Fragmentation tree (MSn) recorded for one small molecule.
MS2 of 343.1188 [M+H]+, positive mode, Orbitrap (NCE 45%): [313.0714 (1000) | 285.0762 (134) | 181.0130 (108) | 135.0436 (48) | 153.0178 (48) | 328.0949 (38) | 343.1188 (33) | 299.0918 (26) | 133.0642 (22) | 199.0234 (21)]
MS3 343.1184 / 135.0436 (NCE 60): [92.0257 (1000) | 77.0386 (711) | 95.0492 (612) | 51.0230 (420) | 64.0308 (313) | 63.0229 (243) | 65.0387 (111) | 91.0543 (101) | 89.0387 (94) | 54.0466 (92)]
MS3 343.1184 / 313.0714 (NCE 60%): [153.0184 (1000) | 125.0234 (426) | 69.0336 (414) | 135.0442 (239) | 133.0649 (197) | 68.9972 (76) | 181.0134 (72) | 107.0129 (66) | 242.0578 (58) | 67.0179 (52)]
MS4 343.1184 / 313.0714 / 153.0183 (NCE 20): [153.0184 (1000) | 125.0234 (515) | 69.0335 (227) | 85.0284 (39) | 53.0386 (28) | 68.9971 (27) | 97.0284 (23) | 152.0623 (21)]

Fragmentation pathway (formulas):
C19H19O6+, minus C2H6 gives C17H13O6+
1. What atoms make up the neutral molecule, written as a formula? C19H18O6
2. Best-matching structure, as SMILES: COc1ccc(-c2cc(=O)c3c(OC)cc(OC)c(OC)c3o2)cc1
3. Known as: 6-Demethoxytangeretin
4. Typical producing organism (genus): Citrus
